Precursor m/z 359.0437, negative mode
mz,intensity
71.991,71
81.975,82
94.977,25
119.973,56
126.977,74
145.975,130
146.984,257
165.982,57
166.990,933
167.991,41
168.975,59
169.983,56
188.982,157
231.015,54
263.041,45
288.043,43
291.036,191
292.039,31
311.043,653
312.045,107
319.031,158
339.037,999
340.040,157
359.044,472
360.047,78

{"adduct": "[M-H]-", "candidate_formulas": "C13H11F3N4O3S (+1.6 ppm), C17H22Cl2S2 (-8.4 ppm), C11H5FN10O4 (+8.5 ppm); 157 CHNOPSFCl formulas within 10 ppm", "formula": "C13H11F3N4O3S", "fragments": "339.037 C13H9F2N4O3S-, 166.990 C4H2F3N2S-, 146.984 C4HF2N2S-", "name": "N'-[(2-methoxypyridin-3-yl)methyl]-N-[4-(trifluoromethyl)-1,3-thiazol-2-yl]ethanediamide", "smiles": "COc1ncccc1CNC(=O)C(=O)Nc1nc(C(F)(F)F)cs1", "instrument": "Bruker timsTOF Pro 2", "collision_energy": "20/40/60 eV combined", "ccs": "182.1"}
